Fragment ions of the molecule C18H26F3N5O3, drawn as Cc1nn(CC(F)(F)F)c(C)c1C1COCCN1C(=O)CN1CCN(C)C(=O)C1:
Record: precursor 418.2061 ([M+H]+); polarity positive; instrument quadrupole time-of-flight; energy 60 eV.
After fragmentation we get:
70.0652 (0.06) [C4H8N+], 72.0812 (0.03) [C4H10N+], 84.0679 (0.02) [C4H8N2+], 85.0761 (0.04) [C4H9N2+], 99.0920 (1.00) [C5H11N2+], 113.0714 (0.05) [C5H9N2O+], 124.0372 (0.03), 127.0870 (0.28) [C6H11N2O+], 170.1292 (0.03) [C8H16N3O+], 191.0796 (0.07) [C8H10F3N2+], 221.0905 (0.13) [C9H12F3N2O+]
